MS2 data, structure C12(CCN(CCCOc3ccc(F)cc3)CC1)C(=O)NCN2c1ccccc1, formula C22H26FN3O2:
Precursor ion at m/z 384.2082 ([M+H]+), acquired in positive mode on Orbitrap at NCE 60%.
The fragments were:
44.0494	4
55.0541	8
70.0649	4
98.0598	100
106.0649	7
110.0599	3
138.0912	2
